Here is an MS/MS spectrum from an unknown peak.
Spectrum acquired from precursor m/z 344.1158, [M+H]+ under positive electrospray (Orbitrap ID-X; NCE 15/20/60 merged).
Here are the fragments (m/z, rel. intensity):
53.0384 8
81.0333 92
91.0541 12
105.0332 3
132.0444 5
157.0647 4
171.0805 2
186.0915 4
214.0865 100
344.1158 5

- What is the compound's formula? C18H18ClN3O2
- Give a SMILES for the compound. Cc1nn(Cc2ccc(C(=O)NCc3ccccc3)o2)c(C)c1Cl
